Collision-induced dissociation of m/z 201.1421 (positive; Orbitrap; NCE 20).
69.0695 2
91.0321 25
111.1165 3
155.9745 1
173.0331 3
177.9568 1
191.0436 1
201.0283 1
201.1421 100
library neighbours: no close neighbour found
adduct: [M+H]+
candidate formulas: C10H20N2S (+0.5 ppm)
formula: C10H20N2S
fragments: 111.1165 C8H15+, 91.0321 C2H7N2S+
groups: thioether
smiles: CSC1=NC(C)(C)CCC(C)(C)N1
